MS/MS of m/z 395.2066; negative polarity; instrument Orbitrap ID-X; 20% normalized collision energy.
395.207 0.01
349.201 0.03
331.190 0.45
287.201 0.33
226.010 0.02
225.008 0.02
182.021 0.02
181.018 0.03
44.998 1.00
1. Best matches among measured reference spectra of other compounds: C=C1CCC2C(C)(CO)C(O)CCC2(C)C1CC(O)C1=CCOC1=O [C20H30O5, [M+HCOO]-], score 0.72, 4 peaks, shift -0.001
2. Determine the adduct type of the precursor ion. [M+HCOO]-
3. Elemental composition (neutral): C20H30O5
4. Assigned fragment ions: 331.190 C20H27O4-, 287.201 C19H27O2-, 44.998 CHO2-
5. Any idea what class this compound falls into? Lactones / Gamma butyrolactones
6. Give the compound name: Andrographolide
7. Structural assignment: C=C1CCC2C(C)(CO)C(O)CCC2(C)C1CC=C1C(=O)OCC1O
8. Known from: Andrographis paniculata
